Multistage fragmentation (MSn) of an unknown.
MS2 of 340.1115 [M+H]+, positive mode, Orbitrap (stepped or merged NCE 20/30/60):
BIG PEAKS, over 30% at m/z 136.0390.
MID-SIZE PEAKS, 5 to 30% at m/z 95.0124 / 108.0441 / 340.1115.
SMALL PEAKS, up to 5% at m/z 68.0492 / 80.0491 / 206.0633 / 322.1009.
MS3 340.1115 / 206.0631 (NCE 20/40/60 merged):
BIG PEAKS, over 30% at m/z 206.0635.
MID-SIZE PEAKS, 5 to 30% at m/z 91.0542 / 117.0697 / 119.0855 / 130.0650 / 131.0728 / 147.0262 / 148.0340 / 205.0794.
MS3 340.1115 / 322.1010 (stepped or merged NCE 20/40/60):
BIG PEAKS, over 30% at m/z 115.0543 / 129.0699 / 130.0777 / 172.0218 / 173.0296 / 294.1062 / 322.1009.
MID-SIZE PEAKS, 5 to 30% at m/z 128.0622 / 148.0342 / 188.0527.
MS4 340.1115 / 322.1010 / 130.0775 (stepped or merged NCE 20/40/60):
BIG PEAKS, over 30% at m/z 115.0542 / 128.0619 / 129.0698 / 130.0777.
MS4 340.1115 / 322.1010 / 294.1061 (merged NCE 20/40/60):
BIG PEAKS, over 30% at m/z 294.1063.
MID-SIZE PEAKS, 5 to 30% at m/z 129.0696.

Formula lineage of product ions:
C18H18N3O2S+, minus H2O gives C18H16N3OS+, minus CO gives C17H16N3S+
1. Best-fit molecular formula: C18H17N3O2S
2. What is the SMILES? Cc1ccc(-c2nc(NC(=O)c3ccc(=O)n(C)c3)sc2C)cc1
